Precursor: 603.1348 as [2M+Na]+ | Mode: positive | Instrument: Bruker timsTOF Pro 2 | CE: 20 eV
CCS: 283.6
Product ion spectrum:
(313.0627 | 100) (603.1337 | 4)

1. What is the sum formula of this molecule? C14H14N2O3S
